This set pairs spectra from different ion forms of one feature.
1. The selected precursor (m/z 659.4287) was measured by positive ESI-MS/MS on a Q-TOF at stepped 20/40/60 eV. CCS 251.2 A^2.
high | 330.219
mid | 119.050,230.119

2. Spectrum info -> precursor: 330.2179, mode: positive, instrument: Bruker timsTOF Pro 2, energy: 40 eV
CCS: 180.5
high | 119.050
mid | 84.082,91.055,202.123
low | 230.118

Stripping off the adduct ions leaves 329.2107 from 659.4287 as [2M+H]+, 329.2106 from 330.2179 as [M+H]+.
What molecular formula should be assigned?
C19H27N3O2
Key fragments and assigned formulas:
from the [2M+H]+ precursor, 330.219 C19H28N3O2+; 230.119 C14H16NO2+; 119.050 C8H7O+
Inferred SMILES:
Cc1ccc(C(=O)N2CCCC(C(=O)N3CCCC(N)C3)C2)cc1
Record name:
(3R)-1-[1-(4-methylbenzoyl)piperidine-3-carbonyl]piperidin-3-amine
